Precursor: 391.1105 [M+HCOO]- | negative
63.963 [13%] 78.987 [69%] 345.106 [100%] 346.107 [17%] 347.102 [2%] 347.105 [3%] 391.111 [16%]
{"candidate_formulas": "C15H23ClN2O3S (+1.5 ppm), C9H24ClN6O2PS (+4.4 ppm), C15H17F3N2O4 (-5.0 ppm), C12H19ClN6O4 (-9.6 ppm); 91 CHNOPSFCl formulas within 10 ppm", "formula": "C15H23ClN2O3S", "groups": "sulfone; urea; benzene ring; aryl chloride", "smiles": "c1(Cl)ccc(C(CC)NC(=O)NC(C)CCS(C)(=O)=O)cc1", "instrument": "Bruker timsTOF Pro 2", "collision_energy": "20/40/60 eV combined", "ccs": "192.1"}
